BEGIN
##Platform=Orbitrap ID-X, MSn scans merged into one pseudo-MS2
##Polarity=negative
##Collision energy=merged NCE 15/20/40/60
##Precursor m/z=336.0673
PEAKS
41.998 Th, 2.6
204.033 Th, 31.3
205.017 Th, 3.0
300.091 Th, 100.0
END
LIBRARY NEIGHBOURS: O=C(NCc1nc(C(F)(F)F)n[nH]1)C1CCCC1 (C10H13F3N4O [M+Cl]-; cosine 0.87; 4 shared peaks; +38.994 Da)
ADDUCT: [M+Cl]-
FORMULA: C16H16ClN3O
FRAGMENTS: 300.091 C16H15ClN3O-; 204.033 C10H7ClN3-
SMILES: O=C(Nc1cnc(-c2cccc(Cl)c2)nc1)C1CCCC1
